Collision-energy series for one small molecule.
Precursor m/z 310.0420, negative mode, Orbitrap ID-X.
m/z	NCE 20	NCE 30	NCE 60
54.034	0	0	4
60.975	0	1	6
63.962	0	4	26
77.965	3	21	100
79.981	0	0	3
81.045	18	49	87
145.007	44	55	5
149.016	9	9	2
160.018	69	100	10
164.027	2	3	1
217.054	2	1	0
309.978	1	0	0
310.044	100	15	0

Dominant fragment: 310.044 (C13H13ClN3O2S-) at low energy, 77.965 (NO2S-) at high energy.
- Determine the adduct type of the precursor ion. [M-H]-
- Which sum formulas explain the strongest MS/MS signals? 160.018 C4H6N3O2S-, 145.007 C4H5N2O2S-, 81.045 C4H5N2-, 77.965 NO2S-, 63.962 O2S-
- What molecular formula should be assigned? C13H14ClN3O2S
- Output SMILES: Cn1cc(S(=O)(=O)NC2CCc3c(Cl)cccc32)cn1
